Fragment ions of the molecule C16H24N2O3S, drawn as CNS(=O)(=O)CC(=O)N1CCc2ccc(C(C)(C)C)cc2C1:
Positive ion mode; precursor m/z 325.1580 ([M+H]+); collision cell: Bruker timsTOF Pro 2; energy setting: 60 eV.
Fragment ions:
mz <- c(172.112, 173.119, 142.066, 202.160, 188.144, 158.097, 186.128, 144.081, 132.081, 130.066, 160.076, 131.073)
intensity <- c(100, 63, 52, 49, 48, 35, 30, 29, 29, 28, 27, 25)
